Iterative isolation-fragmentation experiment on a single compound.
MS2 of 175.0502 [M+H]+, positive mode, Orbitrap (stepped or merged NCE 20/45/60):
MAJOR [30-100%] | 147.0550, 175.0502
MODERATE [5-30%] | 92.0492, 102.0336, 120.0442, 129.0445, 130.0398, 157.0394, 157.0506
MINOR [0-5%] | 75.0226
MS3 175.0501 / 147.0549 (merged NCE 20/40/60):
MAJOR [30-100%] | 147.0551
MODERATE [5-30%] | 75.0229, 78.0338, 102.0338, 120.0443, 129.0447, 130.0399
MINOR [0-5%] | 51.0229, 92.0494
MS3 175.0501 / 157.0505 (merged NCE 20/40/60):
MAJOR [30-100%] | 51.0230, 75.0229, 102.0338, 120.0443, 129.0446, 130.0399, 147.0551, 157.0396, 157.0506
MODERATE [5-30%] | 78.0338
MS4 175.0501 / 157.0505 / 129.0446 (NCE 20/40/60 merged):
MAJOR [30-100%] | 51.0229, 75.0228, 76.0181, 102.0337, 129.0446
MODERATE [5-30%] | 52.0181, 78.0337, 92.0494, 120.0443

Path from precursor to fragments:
C9H7N2O2+, minus CO gives C8H7N2O+
MolecularFormula: C9H6N2O2
Name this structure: quinoxaline-5-carboxylic acid
What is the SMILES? O=C(O)c1cccc2nccnc12
